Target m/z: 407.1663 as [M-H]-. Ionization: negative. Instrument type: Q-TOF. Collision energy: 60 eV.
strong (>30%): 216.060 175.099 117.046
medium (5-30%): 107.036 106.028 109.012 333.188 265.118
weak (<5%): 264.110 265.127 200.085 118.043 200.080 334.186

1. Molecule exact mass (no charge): 408.1732
2. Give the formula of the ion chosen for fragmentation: C21H23N6OS-
3. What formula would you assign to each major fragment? 216.060 C11H10N3S-, 117.046 C7H5N2-
4. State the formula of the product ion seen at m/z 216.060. C11H10N3S-
5. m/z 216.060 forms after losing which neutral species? C10H13N3O
6. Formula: C21H24N6OS
7. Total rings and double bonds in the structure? 13
8. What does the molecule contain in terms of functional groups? amide, thioether, benzene ring, pyrazole
9. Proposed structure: O=C(CSc1nc(C2CC2)n(-c2ccccc2)n1)Nc1ccnn1C1CCCC1
